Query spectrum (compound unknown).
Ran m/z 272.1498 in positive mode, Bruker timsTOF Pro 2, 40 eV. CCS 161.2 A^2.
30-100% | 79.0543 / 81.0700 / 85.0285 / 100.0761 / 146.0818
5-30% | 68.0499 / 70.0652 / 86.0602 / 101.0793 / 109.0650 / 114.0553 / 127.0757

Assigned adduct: [M+H]+. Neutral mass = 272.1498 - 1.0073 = 271.1425 Da.
Mass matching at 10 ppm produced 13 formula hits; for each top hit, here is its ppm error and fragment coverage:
C13H21NO5 +2.0 ppm, 98%
C14H17N5O -2.9 ppm, 64%
C11H18FN5O2 -7.1 ppm, 86%
C12H22N3O2P -9.0 ppm, 86%
C13H22ClN3O -9.6 ppm, 64%
Note: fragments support C13H21NO5 best. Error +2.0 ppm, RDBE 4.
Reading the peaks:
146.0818 C6H12NO3+, loss of C7H10O2
100.0761 C5H10NO+, loss of C8H12O4
85.0285 C4H5O2+, loss of C9H17NO3
81.0700 C6H9+, loss of C7H13NO5
79.0543 C6H7+, loss of C7H15NO5
Verdict: COC1(C(=O)O)CCN(C(=O)CCC2CCCO2)C1 (formula C13H21NO5).
